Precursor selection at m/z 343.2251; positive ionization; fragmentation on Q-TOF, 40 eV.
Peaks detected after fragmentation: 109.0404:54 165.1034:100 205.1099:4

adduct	[M+H]+
formula	C18H26N6O
fragments	205.1099 C10H13N4O+, 165.1034 C9H13N2O+, 109.0404 C5H5N2O+
rdbe	9
name	4-[1-(1-butyl-5-methyl-1H-pyrazole-4-carbonyl)piperidin-3-yl]pyrimidin-2-amine
smiles	CCCCn1ncc(C(=O)N2CCCC(c3ccnc(N)n3)C2)c1C
